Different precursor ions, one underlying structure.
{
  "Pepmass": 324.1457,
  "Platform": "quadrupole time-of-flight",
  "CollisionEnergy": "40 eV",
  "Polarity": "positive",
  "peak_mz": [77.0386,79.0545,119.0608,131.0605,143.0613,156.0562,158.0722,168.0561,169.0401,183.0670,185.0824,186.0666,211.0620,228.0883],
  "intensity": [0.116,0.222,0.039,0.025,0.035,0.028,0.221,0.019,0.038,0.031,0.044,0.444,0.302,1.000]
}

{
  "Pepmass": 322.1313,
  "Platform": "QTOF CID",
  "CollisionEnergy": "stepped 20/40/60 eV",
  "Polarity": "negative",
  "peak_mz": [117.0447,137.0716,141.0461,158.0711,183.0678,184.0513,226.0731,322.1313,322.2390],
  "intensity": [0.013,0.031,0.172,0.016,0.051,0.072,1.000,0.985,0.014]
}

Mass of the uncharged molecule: 323.1384 from 324.1457 as [M+H]+; 323.1386 from 322.1313 as [M-H]-.
Formula	C17H17N5O2
Fragments	from the [M-H]- precursor, 226.0731 C11H8N5O-, 183.0678 C10H7N4-
Smiles	O=c1[nH]c(NC2C=CC(CO)C2)nc2c1cnn2-c1ccccc1
